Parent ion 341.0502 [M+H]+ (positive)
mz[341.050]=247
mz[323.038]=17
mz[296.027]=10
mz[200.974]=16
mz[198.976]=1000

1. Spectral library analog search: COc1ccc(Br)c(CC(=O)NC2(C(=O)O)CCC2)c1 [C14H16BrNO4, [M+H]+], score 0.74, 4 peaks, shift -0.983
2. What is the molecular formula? C14H17BrN2O3
3. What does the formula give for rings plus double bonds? 7
4. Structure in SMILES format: COc1cc(Br)cc(CNC(=O)C2(C)CCNC2=O)c1
5. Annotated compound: N-[(3-bromo-5-methoxyphenyl)methyl]-3-methyl-2-oxopyrrolidine-3-carboxamide
6. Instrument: Bruker timsTOF Pro 2
7. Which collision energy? 20 eV
8. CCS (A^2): 176.1
